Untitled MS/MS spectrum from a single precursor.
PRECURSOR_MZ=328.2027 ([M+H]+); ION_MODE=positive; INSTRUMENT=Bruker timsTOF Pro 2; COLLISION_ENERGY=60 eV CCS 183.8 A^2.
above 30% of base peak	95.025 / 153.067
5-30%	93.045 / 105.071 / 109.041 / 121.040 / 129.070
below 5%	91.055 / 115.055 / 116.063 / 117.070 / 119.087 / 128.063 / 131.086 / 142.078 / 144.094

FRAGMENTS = 153.067 C7H9N2O2+, 129.070 C10H9+, 121.040 C6H5N2O+, 109.041 C5H5N2O+, 95.025 C4H3N2O+
FORMULA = C19H25N3O2
RDBE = 9
GROUPS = amide, methoxy, benzene ring, pyrrolidine, pyrazole
SMILES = COCCn1ccc(C(=O)N2CCC(C)(c3ccc(C)cc3)C2)n1
NAME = 1-(2-methoxyethyl)-3-[3-methyl-3-(4-methylphenyl)pyrrolidine-1-carbonyl]-1H-pyrazole
